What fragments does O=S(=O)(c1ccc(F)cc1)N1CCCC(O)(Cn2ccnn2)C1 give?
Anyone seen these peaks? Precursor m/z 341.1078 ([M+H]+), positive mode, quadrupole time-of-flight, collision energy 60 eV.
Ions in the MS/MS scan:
strong (>30%): 95.029 [C6H4F+]
medium (5-30%): 70.040 [C2H4N3+] 74.015 75.023 [C6H3+] 94.065 [C6H8N+]
weak (<5%): 68.049 [C4H6N+] 80.050 [C5H6N+] 82.065 [C5H8N+] 96.081 [C6H10N+] 123.036 158.992 [C6H4FO2S+]
Ion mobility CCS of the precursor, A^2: 174.4
